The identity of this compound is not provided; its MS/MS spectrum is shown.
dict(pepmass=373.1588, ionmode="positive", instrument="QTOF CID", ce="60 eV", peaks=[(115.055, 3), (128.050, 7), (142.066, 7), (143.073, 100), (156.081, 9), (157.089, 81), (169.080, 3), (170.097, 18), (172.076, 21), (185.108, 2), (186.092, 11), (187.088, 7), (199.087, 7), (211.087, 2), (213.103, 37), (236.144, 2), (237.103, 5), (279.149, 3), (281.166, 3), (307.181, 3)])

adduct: [M+H]+
fragments: 213.103 C13H13N2O+; 199.087 C12H11N2O+; 172.076 C11H10NO+; 143.073 C10H9N+; 142.066 C10H8N+
formula: C20H24N2O3S
rdbe: 10
smiles: Cc1ccc2cc(C(=O)N3CCS(=O)(=O)C4(CCCCC4)C3)ccc2n1
